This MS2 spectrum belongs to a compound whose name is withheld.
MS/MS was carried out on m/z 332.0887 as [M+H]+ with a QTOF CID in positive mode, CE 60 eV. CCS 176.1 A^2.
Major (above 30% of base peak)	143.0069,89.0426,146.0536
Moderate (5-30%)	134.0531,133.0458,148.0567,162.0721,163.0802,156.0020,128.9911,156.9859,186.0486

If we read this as [M+H]+, the neutral should be 332.0887 - 1.0073 = 331.0814 Da.
Of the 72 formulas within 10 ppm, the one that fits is C15H19ClFNO2S (+1.6 ppm, RDBE 6).
Assigned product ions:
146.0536 C10H7F+, loss of C5H13ClNO2S
143.0069 C7H5ClF+, loss of C8H15NO2S
134.0531 C9H7F+, loss of C6H13ClNO2S
133.0458 C9H6F+, loss of C6H14ClNO2S
89.0426 C4H9S+, loss of C11H11ClFNO2
Suggested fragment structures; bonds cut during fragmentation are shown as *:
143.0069 *C(*)c1ccc(Cl)c(F)c1
89.0426 *C(CC)SC
Formula C15H19ClFNO2S - structure CCC(SC)C(=O)NC1CCOC1c1ccc(Cl)c(F)c1.
